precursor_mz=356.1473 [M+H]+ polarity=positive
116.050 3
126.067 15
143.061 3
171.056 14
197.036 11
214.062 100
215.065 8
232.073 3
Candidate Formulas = C13H26NO8P (+1.2 ppm), C16H17N7O3 (+2.1 ppm), C14H27Cl2N3O3 (-8.2 ppm); 63 CHNOPSFCl formulas within 10 ppm
Formula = C16H17N7O3
Precursor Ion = C16H18N7O3+
Smiles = NC(=O)c1cc(C(=O)NCCCc2nc(=O)[nH][nH]2)nn1-c1ccccc1
Name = N3-[3-(5-oxo-2,5-dihydro-1H-1,2,4-triazol-3-yl)propyl]-1-phenyl-1H-pyrazole-3,5-dicarboxamide
Instrument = Bruker timsTOF Pro 2
Collision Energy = 40 eV
Ccs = 194.1
